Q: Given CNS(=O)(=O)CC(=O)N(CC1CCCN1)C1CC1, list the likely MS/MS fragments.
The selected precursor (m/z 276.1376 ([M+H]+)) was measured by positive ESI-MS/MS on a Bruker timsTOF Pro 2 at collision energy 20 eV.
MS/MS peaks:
up to 5%	84.0812 [C5H10N+], 181.1332 [C10H17N2O+], 188.0384 [C7H10NO3S+], 227.0864 [C10H15N2O2S+]
5 to 30%	141.1393 [C8H17N2+], 219.0802 [C8H15N2O3S+]
over 30%	165.1392 [C10H17N2+], 245.0960 [C10H17N2O3S+], 276.1381 [C11H22N3O3S+]
CCS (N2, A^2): 157.6
